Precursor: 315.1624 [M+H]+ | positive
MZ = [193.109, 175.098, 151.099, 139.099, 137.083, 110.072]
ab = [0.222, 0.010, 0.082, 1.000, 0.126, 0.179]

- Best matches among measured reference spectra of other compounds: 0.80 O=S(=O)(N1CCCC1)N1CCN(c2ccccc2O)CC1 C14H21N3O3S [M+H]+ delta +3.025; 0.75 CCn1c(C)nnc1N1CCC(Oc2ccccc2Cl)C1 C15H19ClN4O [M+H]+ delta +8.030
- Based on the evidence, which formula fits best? C17H19FN4O
- Structure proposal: O=C(C1CCC1c1ccc(F)cc1)N1CCC(c2nnc[nH]2)C1
- Which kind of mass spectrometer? Bruker timsTOF Pro 2
- Collision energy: 40 eV
- Collision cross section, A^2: 173.7
